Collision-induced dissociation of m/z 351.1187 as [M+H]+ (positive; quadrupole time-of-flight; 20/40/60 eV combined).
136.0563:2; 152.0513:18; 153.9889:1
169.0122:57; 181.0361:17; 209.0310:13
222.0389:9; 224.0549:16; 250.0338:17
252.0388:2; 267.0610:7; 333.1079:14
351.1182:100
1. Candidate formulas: C14H20F2N2O4S (+0.7 ppm), C10H19FN8OS2 (+2.0 ppm), C17H19FN2O3S (+3.9 ppm); 103 CHNOPSFCl formulas within 10 ppm
2. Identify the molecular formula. C17H19FN2O3S
3. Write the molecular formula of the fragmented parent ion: C17H20FN2O3S+
4. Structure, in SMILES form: COc1ccc(-c2nc(C)c(C(=O)NCC(O)C3CC3)s2)c(F)c1
